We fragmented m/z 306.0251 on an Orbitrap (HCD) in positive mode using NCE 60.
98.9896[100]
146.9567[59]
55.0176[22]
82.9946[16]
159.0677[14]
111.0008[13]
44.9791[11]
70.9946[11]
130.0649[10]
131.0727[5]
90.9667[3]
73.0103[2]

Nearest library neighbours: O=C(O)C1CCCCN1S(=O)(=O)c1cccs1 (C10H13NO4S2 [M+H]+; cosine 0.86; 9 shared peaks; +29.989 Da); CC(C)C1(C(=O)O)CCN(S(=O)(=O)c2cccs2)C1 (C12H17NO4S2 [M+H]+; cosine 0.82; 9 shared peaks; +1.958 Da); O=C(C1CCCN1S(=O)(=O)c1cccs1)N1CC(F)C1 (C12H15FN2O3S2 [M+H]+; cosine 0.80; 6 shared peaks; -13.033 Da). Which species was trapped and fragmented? [M+H]+. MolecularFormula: C14H11NO3S2. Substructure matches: benzene ring; pyridine; thiophene. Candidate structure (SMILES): Cc1cc(=O)n(S(=O)(=O)c2cccs2)c2ccccc12. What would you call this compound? 4-methyl-1-(2-thienylsulfonyl)-2(1H)-quinolinone.
